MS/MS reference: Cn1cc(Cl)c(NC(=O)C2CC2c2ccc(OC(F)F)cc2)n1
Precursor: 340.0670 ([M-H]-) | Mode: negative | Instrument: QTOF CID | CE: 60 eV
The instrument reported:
- 103.0189 | 20 [C7H3O-]
- 113.0402 | 69 [C9H5-]
- 114.9949 | 999
- 130.0429 | 36
- 132.0519 | 86
- 141.0351 | 632 [C10H5O-]
- 141.9812 | 274 [C4HClN3O-]
